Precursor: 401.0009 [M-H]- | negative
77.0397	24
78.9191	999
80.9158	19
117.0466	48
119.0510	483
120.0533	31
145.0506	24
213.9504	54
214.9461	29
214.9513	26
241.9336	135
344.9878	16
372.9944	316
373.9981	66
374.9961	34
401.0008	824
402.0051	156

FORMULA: C15H11BrN6O3
PRECURSOR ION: C15H10BrN6O3-
DIAGNOSTIC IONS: 78.9191 = bromide
GROUPS: amide; nitro; benzene ring; aryl bromide
SMILES: O=C(Cn1nnc(-c2ccccc2)n1)Nc1ccc([N+](=O)[O-])cc1Br
INSTRUMENT: Bruker timsTOF Pro 2
COLLISION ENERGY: stepped 20/40/60 eV
CCS: 185.2
